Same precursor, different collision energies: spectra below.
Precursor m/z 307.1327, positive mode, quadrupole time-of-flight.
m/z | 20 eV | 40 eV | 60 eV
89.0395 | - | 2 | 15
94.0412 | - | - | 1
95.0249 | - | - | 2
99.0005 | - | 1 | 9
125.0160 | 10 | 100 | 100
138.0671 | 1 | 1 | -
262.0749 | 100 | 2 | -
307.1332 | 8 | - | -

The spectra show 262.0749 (C13H13ClN3O+) as the strongest signal at low energy, with 125.0160 (C7H6Cl+) taking its place at high energy.
1. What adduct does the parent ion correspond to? [M+H]+
2. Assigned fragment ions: 262.0749 C13H13ClN3O+; 125.0160 C7H6Cl+; 89.0395 C7H5+
3. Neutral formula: C15H19ClN4O
4. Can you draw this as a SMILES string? CN(C)CCN(Cc1ccc(Cl)cc1)C(=O)c1cc[nH]n1
